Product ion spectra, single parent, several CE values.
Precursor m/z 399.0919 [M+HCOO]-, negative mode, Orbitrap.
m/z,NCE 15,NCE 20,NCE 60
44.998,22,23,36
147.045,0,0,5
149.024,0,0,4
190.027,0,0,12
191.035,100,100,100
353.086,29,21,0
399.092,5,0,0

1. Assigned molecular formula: C16H18O9
2. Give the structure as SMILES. Cc1cc(=O)c2c(O)cc(OC3OC(CO)C(O)C(O)C3O)cc2o1
3. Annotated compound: Undulatoside A
4. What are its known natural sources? Sinoadina racemosa, Pancratium biflorum, among others
